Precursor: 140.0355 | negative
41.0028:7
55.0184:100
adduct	[M-H]-
formula	C6H7NO3
name	3,4-dimethylisoxazole-5-carboxylic acid
smiles	Cc1noc(C(=O)O)c1C
instrument	Orbitrap ID-X
collision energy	NCE 15%
